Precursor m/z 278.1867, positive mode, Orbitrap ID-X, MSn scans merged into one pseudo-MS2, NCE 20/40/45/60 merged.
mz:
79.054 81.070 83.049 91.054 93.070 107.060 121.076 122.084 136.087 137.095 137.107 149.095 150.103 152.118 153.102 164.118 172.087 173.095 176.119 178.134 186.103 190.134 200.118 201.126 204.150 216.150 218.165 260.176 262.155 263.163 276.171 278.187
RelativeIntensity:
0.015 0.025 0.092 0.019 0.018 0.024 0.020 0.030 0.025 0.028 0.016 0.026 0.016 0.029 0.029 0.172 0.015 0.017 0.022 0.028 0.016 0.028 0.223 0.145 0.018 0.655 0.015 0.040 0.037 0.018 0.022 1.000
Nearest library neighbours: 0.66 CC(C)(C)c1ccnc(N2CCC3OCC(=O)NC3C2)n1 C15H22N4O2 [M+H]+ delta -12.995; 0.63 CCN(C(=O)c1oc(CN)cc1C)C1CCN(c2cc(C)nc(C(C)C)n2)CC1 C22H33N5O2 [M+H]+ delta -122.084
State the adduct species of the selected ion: [M+H]+
Give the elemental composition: C15H23N3O2
Precursor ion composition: C15H24N3O2+
Exercise: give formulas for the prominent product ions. 216.150 C13H18N3+, 200.118 C12H14N3+, 164.118 C9H14N3+
Functional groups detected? carboxylic acid; piperidine; pyrimidine
Propose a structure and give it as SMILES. Cc1cc(C(C)C)nc(N2CCC(CC(=O)O)CC2)n1
